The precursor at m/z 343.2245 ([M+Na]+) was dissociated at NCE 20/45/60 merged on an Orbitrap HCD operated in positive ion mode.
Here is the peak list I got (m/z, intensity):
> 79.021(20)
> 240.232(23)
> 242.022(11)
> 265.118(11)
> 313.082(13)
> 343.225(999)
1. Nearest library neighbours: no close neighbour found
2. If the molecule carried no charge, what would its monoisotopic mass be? 320.2351
3. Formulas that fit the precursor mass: C20H32O3 (+0.4 ppm), C18H34F2S (+1.1 ppm), C13H32N6OS (-1.7 ppm), C17H33FO4 (-3.1 ppm); 6 CHNOPSFCl formulas within 5 ppm
4. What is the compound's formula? C20H32O3
5. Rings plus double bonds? 5
6. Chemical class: Lipids and lipid-like molecules > Prenol lipids > Diterpenoids
7. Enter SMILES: C1(C)CCC2(C)C(C)=CC(=O)CC2C1(C)CCC(C)CC(=O)O
8. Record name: DITERPENE DERIV 329
